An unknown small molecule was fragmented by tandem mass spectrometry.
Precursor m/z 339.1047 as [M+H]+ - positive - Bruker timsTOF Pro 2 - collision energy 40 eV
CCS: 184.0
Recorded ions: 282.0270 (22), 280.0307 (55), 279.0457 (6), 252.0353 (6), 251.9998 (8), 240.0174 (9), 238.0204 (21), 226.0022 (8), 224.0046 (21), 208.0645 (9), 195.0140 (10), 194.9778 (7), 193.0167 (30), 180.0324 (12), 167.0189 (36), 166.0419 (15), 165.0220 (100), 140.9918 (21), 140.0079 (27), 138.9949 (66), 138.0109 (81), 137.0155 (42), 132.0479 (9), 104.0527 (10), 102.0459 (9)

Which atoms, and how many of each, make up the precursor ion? C15H20ClN4OS+. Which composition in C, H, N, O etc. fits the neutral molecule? C15H19ClN4OS. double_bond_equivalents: 8. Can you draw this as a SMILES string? S(CC(=O)NCCC)c1nnc(-c2cccc(Cl)c2)n1CC. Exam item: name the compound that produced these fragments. 2-{[5-(3-chlorophenyl)-4-ethyl-4H-1,2,4-triazol-3-yl]sulfanyl}-N-propylacetamide.
